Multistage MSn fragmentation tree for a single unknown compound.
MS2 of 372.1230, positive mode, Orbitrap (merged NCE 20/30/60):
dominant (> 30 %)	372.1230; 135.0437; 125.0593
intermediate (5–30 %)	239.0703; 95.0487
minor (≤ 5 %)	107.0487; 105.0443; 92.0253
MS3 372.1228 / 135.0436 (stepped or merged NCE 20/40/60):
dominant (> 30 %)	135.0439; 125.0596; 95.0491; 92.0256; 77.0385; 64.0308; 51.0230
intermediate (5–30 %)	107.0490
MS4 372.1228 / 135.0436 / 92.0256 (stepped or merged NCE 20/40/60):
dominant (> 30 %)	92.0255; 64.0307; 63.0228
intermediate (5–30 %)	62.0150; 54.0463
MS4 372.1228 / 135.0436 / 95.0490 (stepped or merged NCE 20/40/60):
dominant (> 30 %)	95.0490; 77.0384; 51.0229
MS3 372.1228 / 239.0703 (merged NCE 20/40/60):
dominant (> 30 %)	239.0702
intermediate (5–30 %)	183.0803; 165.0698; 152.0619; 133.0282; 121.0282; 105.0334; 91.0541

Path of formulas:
C23H18NO4+, minus C15H11NO2 gives C8H7O2+, minus C2H3O gives C6H4O+
C23H18NO4+, minus C15H11NO2 gives C8H7O2+, minus C2O gives C6H7O+
Q: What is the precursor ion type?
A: [M+H]+
Q: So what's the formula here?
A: C23H17NO4
Q: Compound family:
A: Phenylpropanoids and polyketides / Isoflavonoids
Q: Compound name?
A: 3-methoxy-N-(4-oxo-3-phenyl-4H-chromen-2-yl)benzamide
Q: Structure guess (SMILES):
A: COc1cccc(C(=O)Nc2oc3ccccc3c(=O)c2-c2ccccc2)c1
